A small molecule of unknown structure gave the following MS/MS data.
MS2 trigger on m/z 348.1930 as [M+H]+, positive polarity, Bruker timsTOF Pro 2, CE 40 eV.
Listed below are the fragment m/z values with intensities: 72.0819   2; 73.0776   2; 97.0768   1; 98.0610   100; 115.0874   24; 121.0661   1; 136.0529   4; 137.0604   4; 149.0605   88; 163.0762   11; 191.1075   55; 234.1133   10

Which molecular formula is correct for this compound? C18H25N3O4
Please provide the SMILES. CN1CC(NC(=O)NCC(C)(C)c2ccc3c(c2)OCCO3)CC1=O
